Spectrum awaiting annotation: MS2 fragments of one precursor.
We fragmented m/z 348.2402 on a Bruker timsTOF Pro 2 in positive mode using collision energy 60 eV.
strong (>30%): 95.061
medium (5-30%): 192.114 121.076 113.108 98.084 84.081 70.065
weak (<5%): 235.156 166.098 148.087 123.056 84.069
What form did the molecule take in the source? [M+H]+
Candidate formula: C18H29N5O2
Functional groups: amide; tertiary amine; piperidine; piperazine; pyrazole
Enter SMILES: CC(C(=O)N1CCCCC1)N1CCN(C(=O)Cc2cnn(C)c2)CC1
